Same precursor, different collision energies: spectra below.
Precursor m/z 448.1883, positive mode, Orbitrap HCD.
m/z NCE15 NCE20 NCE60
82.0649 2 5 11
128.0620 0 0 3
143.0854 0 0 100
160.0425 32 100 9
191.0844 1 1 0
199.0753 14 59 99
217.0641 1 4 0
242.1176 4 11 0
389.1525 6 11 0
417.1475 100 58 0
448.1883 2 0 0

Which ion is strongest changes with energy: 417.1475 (C21H25N2O5S+) at the low end, 143.0854 (C11H11+) at the high end.
1. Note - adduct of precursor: [M+H]+
2. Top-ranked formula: C22H29N3O5S
3. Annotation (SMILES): CS(=O)(=O)N1CCC(CN(CC(=O)NC)C(=O)c2ccc(-c3ccc(CC)cc3)o2)C1
